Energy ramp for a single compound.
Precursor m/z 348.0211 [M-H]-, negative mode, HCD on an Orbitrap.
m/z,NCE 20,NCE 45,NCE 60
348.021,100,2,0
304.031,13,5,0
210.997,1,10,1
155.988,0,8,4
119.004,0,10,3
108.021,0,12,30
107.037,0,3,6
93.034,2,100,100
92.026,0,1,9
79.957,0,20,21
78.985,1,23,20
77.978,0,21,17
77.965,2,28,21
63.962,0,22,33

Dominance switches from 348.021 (C12H14NO7S2-) to 93.034 (C6H5O-) across the collision energy range.
FORMULA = C12H15NO7S2
SMILES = CC1(NS(=O)(=O)c2ccc(O)c(C(=O)O)c2)CCS(=O)(=O)C1
